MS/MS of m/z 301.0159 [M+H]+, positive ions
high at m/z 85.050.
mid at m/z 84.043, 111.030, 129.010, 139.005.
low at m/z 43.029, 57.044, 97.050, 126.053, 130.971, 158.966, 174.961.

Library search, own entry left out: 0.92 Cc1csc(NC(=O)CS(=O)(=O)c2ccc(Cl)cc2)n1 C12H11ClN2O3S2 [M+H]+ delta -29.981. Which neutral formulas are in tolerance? C10H9ClN4O3S (+0.8 ppm), C10H7Cl2FN6 (-2.3 ppm), C14H6FN2O3P (-4.6 ppm); 34 CHNOPSFCl formulas within 5 ppm. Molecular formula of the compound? C10H9ClN4O3S. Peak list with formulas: 111.030 C3H3N4O+, 85.050 C2H5N4+, 84.043 C2H4N4+. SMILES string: c1(NC(=O)CS(=O)(=O)c2ccc(Cl)cc2)ncn[nH]1. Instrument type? Orbitrap ID-X. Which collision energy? 60% (normalized).
